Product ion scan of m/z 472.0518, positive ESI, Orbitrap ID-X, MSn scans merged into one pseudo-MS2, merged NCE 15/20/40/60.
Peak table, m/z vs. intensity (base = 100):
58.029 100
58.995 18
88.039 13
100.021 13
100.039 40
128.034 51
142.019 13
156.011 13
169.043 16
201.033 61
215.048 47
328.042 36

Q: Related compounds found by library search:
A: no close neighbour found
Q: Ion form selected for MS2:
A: [M+H]+
Q: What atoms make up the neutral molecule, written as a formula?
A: C15H17N7O5S3
Q: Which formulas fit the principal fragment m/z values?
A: 201.033 C7H9N2O3S+; 128.034 C5H6NO3+; 58.029 C2H4NO+
Q: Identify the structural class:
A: Organic acids and derivatives > Carboxylic acids and derivatives > Amino acids, peptides, and analogues
Q: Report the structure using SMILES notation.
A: COC1(NC(=O)CSCC#N)C(=O)N2C(C(=O)O)=C(CSc3nnnn3C)CSC21
Q: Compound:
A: cefmetazole
